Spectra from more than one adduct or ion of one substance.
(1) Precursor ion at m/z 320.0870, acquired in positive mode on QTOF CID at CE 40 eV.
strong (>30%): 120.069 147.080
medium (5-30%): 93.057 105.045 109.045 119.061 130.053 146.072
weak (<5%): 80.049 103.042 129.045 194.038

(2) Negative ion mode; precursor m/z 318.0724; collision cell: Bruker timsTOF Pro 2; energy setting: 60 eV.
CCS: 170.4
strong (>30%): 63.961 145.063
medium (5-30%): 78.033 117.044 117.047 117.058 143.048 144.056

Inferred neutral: 319.0797 from 320.0870 as [M+H]+; 319.0797 from 318.0724 as [M-H]-
- Molecular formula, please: C15H14FN3O2S
- Fragmentation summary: from the [M+H]+ precursor, 146.072 C8H8N3+; 130.053 C8H6N2+; 119.061 C7H7N2+; 109.045 C7H6F+
- Canonical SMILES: Cc1cc2[nH]ncc2cc1NS(=O)(=O)Cc1ccc(F)cc1
